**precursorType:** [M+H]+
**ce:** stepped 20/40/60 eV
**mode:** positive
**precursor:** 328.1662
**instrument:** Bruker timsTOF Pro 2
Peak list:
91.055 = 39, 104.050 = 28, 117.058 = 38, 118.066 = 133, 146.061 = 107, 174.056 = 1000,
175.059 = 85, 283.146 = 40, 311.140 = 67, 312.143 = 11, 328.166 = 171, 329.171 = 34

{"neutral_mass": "327.1583", "formula": "C18H21N3O3", "precursor_ion": "C18H22N3O3+", "fragments": "311.140 C18H19N2O3+, 283.146 C17H19N2O2+, 174.056 C10H8NO2+, 146.061 C9H8NO+, 118.066 C8H8N+, 117.058 C8H7N+, 91.055 C7H7+", "neutral_losses": "H3N (ammonia) to 311.140; CH3NO (formamide (or NH3 + CO)) to 283.146", "smiles": "NC(=O)C12CCCC1CN(C(=O)c1ccc3c(c1)CCC(=O)N3)C2", "name": "rac-(3aR,6aR)-2-(2-oxo-1,2,3,4-tetrahydroquinoline-6-carbonyl)-octahydrocyclopenta[c]pyrrole-3a-carboxamide"}
